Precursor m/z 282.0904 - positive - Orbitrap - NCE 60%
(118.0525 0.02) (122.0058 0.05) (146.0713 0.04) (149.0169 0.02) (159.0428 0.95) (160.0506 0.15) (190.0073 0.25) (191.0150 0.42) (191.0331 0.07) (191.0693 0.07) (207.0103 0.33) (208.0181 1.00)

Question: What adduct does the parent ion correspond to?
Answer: [M+H]+
Question: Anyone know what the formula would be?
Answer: C12H15N3O3S
Question: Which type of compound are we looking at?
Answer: Organoheterocyclic compounds > Benzimidazoles
Question: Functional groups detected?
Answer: methoxy, carbamate, benzene ring, imidazole
Question: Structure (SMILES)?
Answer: C(C)C[S+]([O-])c1ccc2nc(NC(=O)OC)[nH]c2c1
Question: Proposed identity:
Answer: Ricobendazole
Question: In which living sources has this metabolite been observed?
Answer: Penicillium solitum
